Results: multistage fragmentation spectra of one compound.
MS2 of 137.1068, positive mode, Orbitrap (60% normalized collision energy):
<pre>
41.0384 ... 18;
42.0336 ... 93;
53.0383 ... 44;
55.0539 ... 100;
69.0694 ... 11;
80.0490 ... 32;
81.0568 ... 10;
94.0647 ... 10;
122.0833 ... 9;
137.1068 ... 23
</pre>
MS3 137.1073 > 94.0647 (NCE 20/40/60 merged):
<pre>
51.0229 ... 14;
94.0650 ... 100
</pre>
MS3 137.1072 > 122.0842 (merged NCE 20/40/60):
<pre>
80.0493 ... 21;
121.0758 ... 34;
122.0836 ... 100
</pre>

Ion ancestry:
C8H13N2+ -(C2H5N)-> C6H8N+
C8H13N2+ -(CH3)-> C7H10N2+
Adduct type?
[M+H]+
Formula:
C8H12N2
2D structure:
Cc1nc(C)c(C)nc1C
Title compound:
2,3,5,6-Tetramethylpyrazine
Natural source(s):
Ephedra sinica, Ligusticum striatum, Ligusticum sinense
